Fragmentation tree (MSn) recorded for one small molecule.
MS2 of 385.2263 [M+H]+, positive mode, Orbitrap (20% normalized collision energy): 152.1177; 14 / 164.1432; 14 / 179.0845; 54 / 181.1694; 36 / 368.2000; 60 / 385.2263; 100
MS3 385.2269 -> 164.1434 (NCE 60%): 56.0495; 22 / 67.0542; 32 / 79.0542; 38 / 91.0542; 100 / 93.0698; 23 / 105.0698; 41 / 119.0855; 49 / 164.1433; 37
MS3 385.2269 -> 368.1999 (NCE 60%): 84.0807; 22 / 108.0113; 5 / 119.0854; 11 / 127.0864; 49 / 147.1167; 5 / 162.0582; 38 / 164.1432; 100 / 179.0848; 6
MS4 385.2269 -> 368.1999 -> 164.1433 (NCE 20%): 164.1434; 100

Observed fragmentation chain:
C18H33N4O3S+ -(C7H15N3O3S)-> C11H18N+
C18H33N4O3S+ -(H3N)-> C18H30N3O3S+ -(C7H12N2O3S)-> C11H18N+
Which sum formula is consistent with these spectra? C18H32N4O3S. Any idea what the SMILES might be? CS(=O)(=O)N1CCCC1CNC(=O)NCC1(N)C2CC3CC(C2)CC1C3.
